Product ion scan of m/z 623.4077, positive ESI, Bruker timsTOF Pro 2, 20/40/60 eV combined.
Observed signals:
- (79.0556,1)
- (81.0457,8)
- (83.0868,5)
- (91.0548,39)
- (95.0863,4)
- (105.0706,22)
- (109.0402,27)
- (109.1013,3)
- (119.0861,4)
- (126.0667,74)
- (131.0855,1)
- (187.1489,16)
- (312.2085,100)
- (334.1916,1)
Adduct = [2M+H]+
Formula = C19H25N3O
Fragments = 312.2085 C19H26N3O+, 187.1489 C14H19+, 126.0667 C5H8N3O+, 109.0402 C5H5N2O+, 105.0706 C8H9+, 91.0548 C7H7+, 83.0868 C6H11+, 81.0457 C4H5N2+
Groups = amide, benzene ring, pyrazole
Smiles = O=C(Cc1ccn[nH]1)NC(CC1CCCCC1)c1ccccc1
